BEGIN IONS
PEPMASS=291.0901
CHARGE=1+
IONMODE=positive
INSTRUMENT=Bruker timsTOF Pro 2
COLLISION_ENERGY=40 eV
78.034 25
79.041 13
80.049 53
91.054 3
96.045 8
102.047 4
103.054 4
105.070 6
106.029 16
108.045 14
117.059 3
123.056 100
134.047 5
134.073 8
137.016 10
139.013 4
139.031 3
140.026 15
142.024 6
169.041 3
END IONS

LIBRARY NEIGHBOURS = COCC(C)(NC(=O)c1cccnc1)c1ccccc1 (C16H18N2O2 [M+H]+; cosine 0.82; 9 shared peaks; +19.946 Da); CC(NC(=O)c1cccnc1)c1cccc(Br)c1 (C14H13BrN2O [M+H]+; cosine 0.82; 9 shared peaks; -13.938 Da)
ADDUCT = [M+H]+
NEUTRAL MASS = 290.0822
FORMULA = C15H15ClN2O2
RDBE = 9
SMILES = COCC(NC(=O)c1cccnc1)c1ccc(Cl)cc1
NAME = N-[1-(4-chlorophenyl)-2-methoxyethyl]pyridine-3-carboxamide
